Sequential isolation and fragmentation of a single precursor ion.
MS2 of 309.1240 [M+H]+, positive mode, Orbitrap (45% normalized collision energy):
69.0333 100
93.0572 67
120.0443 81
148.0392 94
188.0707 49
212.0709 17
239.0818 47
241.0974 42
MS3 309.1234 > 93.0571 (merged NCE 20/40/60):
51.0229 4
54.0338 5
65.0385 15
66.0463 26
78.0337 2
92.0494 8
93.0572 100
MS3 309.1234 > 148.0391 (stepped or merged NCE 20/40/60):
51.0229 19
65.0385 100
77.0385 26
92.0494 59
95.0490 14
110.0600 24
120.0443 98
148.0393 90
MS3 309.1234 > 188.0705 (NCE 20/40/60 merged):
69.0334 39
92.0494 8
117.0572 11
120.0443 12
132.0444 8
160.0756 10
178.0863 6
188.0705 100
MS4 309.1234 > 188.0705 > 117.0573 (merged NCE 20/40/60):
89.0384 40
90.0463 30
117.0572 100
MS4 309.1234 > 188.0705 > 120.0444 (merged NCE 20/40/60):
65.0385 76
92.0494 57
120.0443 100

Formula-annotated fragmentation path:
C18H17N2O3+ -(C12H10NO3)-> C6H7N+
C18H17N2O3+ -(C10H11NO)-> C8H6NO2+
C18H17N2O3+ -(C7H7NO)-> C11H10NO2+ -(C3H3O2)-> C8H7N+
C18H17N2O3+ -(C7H7NO)-> C11H10NO2+ -(C4H4O)-> C7H6NO+
Q: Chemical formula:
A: C18H16N2O3
Q: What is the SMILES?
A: Cc1ccc2c(c1)NC(=O)c1cc(NC(=O)C3CC3)ccc1O2
